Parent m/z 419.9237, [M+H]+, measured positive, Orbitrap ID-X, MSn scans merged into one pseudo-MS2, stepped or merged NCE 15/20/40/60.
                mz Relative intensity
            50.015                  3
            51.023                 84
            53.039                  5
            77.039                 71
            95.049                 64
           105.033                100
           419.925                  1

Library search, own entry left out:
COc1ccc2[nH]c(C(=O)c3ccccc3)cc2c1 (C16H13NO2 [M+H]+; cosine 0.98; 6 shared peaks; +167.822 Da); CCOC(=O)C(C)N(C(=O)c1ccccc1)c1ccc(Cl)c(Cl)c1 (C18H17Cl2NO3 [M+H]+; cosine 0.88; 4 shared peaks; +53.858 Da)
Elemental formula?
C17H11Br2NO2
Chemical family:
Haloquinolines
What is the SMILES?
Cc1ccc2c(Br)cc(Br)c(OC(=O)c3ccccc3)c2n1
Name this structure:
Broxaldine
